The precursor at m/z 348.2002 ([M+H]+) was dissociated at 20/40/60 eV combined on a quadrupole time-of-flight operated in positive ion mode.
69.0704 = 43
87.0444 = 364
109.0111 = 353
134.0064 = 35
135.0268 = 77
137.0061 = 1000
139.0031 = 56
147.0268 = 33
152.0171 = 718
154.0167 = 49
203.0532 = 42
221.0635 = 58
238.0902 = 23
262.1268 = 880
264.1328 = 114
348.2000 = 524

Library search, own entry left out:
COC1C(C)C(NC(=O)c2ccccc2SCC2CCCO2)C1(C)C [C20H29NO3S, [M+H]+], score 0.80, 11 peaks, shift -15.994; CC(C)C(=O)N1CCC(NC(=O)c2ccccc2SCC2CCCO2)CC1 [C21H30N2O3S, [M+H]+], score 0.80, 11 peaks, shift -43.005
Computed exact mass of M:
347.1919
Which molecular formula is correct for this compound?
C20H29NO2S
Top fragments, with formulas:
262.1268 C15H20NOS+; 152.0171 C7H6NOS+; 137.0061 C7H5OS+; 135.0268 C8H7S+; 109.0111 C6H5S+
Putative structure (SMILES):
O=C(NC1CCCCCCC1)c1ccccc1SCC1CCCO1
